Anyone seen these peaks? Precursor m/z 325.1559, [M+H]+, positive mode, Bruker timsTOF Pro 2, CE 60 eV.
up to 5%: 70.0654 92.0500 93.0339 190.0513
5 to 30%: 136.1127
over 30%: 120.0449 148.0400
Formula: C19H20N2O3
Smiles: O=C1Nc2ccccc2OC1CC(=O)N1CC2C3C=CC(C3)C2C1
